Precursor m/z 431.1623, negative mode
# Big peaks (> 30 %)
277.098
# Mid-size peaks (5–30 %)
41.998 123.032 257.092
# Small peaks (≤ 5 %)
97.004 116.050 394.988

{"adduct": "[M+HCOO]-", "formula": "C21H23FN2O4", "fragments": "277.098 C17H13N2O2-; 257.092 C14H13N2O3-; 123.032 C6H5NO2-; 116.050 C8H6N-; 41.998 CNO-", "smiles": "CC(NC(=O)C(Cc1ccccc1)NC(=O)OCc1ccccc1)C(=O)CF", "instrument": "Orbitrap ID-X", "collision_energy": "merged NCE 15/20/60"}
